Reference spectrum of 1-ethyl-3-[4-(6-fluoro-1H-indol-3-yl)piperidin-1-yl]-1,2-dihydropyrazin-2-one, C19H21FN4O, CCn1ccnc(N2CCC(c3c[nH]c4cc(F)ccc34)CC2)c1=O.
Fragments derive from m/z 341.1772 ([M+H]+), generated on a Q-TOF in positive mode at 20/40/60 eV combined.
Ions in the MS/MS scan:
LARGE [> 30 %]: m/z 152.0824, 206.1294, 341.1787
MEDIUM [5–30 %]: m/z 97.0403, 124.0513, 147.0607, 150.0666, 174.0721, 178.0980
SMALL [≤ 5 %]: m/z 69.0455, 125.0715, 140.0824, 148.0576, 161.0684, 162.0682, 186.0719, 202.1032
